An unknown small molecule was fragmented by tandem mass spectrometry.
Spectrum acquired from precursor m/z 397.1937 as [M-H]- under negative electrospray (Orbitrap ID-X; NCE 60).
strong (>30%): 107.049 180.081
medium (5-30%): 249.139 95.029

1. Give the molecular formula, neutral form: C23H27FN2O3
2. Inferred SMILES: Cc1cccc(OCC(=O)N2CCCC(C)(C(=O)NCc3cccc(F)c3)C2)c1
3. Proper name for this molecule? N-[(3-FLUOROPHENYL)METHYL]-3-METHYL-1-[2-(3-METHYLPHENOXY)ACETYL]PIPERIDINE-3-CARBOXAMIDE
